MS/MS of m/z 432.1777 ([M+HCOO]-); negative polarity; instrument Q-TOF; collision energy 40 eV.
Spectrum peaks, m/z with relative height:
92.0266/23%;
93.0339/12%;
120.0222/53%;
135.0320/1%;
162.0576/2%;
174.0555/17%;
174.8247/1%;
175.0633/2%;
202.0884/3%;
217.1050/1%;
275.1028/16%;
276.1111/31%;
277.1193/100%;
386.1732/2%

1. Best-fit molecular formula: C20H25N3O5
2. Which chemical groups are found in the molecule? amide, methoxy, carbamate, benzene ring, piperidine
3. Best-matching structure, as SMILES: COC(=O)N1CCC(NC(=O)c2ccc(OCc3c(C)noc3C)cc2)CC1
